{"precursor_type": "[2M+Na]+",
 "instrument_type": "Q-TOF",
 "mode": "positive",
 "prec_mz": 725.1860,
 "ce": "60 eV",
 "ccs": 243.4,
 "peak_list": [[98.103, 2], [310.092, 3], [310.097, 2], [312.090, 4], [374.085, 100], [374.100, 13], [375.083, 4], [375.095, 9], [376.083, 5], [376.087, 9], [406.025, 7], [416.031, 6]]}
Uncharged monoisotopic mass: 351.0986
What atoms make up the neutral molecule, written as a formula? C16H18ClN3O4
